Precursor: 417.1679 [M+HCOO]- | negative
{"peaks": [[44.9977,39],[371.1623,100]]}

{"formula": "C21H20N6O", "precursor_ion": "C22H21N6O3-", "fragments": "371.1623 C21H19N6O-", "smiles": "c1ccccc1Cn1ncc(C(=O)NCc2ccc(-n3ccnc3)nc2)c1C", "instrument": "Orbitrap ID-X", "collision_energy": "NCE 15"}
